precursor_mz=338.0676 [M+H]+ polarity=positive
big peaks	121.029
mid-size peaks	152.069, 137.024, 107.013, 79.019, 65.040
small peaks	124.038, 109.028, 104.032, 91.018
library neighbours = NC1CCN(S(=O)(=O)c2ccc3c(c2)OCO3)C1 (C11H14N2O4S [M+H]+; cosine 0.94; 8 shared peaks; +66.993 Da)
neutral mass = 337.0596
formula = C13H14F3NO4S
smiles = O=S(=O)(c1ccc2c(c1)OCO2)N1CCCC(C(F)(F)F)C1
instrument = Bruker timsTOF Pro 2
collision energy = 60 eV
ccs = 162.6
